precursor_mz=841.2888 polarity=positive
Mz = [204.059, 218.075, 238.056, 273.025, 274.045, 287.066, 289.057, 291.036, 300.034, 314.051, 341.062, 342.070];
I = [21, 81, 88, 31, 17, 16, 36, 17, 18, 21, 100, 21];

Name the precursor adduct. [M+H]+
Composition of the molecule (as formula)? C42H45ClN8O7S
Molecule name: dBET6
Inferred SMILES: Cc1sc2c(c1C)C(c1ccc(Cl)cc1)=NC(CC(=O)NCCCCCCCCNC(=O)COc1cccc3c1C(=O)N(C1CCC(=O)NC1=O)C3=O)c1nnc(C)n1-2
MS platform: Orbitrap ID-X
Energy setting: NCE 60%
